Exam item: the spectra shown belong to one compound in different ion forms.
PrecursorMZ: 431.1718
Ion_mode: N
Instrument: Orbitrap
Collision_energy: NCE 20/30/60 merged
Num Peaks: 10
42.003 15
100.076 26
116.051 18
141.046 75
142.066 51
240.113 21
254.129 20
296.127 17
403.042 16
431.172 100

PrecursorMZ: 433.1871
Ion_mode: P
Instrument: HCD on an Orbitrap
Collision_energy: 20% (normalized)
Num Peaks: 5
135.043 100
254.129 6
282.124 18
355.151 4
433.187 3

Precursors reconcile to 432.1791 from 431.1718 as [M-H]-, 432.1798 from 433.1871 as [M+H]+.
Q: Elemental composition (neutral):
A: C24H24N4O4
Q: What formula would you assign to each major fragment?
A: from the [M-H]- precursor, 254.129 C15H16N3O-; 240.113 C14H14N3O-; 142.066 C10H8N-; 141.046 C9H5N2-; 116.051 C8H6N-
Q: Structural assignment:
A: CC(C)Cc1nnc(-c2cc3ccccc3n2CC(=O)NCc2ccc3c(c2)OCO3)o1
